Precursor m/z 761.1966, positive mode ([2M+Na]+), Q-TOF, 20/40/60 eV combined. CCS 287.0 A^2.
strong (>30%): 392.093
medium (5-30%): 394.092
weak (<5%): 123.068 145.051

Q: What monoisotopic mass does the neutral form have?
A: 369.1035
Q: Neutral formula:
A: C20H19NO4S
Q: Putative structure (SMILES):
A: COc1ccc(-c2ccc(S(=O)(=O)Nc3ccccc3OC)cc2)cc1
